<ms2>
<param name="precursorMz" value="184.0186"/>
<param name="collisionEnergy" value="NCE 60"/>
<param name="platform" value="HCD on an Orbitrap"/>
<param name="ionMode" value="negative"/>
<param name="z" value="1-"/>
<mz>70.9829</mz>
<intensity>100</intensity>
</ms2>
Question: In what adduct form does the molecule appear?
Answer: [M-H]-
Question: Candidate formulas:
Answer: C6H7N3O2S (-0.1 ppm), C5H9ClFNO3 (+2.0 ppm), C4H9FNO4P (+3.0 ppm)
Question: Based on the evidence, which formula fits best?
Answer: C6H7N3O2S
Question: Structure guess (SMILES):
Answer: O=C(O)C1CSc2cnnn2C1
